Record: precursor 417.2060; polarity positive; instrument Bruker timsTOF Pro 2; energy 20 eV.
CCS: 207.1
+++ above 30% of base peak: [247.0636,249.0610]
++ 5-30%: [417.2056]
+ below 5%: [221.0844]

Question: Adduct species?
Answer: [M+H]+
Question: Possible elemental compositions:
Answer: C22H29ClN4O2 (+2.0 ppm), C20H33FN2O2S2 (+4.7 ppm), C22H34ClFO2S (+8.4 ppm); 115 CHNOPSFCl formulas within 10 ppm
Question: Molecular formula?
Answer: C22H29ClN4O2
Question: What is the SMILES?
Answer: CC(C)C(=O)N1CCC(NC(=O)c2cnn(-c3cccc(Cl)c3)c2C(C)C)CC1
